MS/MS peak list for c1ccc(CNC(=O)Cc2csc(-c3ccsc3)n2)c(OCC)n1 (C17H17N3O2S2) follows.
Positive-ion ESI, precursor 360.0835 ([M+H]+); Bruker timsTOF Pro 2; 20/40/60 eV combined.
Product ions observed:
70.9952/2 78.0337/6 80.0495/33 92.0496/23 108.0447/82
136.0762/100 179.9943/13 207.9892/5 237.0159/2 315.0611/2
332.0525/3 360.0837/36
CCS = 188.5
